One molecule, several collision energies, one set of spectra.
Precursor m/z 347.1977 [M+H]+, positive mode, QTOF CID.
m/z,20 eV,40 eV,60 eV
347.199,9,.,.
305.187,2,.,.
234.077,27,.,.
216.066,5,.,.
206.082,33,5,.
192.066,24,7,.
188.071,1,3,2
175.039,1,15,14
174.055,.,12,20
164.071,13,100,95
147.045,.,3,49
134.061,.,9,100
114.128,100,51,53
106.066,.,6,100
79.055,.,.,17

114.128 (C7H16N+) rules the low-energy spectrum, and 134.061 (C8H8NO+) rules the high-energy one.
1. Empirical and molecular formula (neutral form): C19H26N2O4
2. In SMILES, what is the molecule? CC(=O)NC(Cc1ccc2c(c1)OCO2)C(=O)N1CCCCCCC1
3. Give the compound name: N-[1-(azocan-1-yl)-3-(1,3-dioxaindan-5-yl)-1-oxopropan-2-yl]acetamide
